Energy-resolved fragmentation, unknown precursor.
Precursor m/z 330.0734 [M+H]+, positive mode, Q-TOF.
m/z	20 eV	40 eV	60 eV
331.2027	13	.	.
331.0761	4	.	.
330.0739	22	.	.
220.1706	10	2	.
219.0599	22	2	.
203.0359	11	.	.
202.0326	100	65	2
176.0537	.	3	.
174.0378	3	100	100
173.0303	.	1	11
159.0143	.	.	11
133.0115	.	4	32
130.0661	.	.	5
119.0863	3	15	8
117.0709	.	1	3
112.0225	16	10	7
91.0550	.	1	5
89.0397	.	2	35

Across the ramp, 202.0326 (C11H8NOS+) is the base peak at the low end and 174.0378 (C10H8NS+) at the high end.
FORMULA	C16H15N3OS2
SMILES	Cc1nc(-c2cccc(C(=O)NC(C)c3nccs3)c2)cs1
